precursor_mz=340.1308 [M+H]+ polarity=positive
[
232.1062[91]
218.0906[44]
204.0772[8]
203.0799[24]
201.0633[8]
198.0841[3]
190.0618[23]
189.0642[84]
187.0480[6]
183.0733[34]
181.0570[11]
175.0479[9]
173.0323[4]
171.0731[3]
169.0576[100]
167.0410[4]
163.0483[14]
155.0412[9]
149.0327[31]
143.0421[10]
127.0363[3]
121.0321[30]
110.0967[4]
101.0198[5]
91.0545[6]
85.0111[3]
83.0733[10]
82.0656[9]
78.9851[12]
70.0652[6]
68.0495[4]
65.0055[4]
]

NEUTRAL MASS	339.1228
FORMULA	C13H20F3N3O2S
PRECURSOR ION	C13H21F3N3O2S+
GROUPS	sulfone; tertiary amine; piperidine; pyrazole; trifluoromethyl
SMILES	S(C)(=O)(=O)CCCN1CCCC(c2cc(C(F)(F)F)[nH]n2)C1
NAME	1-(3-methanesulfonylpropyl)-3-[5-(trifluoromethyl)-1H-pyrazol-3-yl]piperidine
INSTRUMENT	Bruker timsTOF Pro 2
COLLISION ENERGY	60 eV
CCS	174.8
